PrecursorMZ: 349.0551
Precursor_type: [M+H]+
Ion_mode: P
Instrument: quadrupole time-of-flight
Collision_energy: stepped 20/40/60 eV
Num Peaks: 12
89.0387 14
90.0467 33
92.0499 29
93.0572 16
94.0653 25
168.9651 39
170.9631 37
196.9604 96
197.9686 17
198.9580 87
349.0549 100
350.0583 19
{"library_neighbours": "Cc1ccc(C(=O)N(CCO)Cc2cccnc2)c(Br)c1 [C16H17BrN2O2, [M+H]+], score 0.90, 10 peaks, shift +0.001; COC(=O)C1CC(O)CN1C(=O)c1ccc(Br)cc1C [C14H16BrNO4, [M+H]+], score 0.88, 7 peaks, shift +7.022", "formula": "C16H17BrN2O2", "fragments": "196.9604 C8H6BrO+; 168.9651 C7H6Br+; 94.0653 C6H8N+; 92.0499 C6H6N+; 90.0467 C7H6+", "smiles": "Cc1ccc(Br)c(C(=O)N(CCO)Cc2cccnc2)c1"}
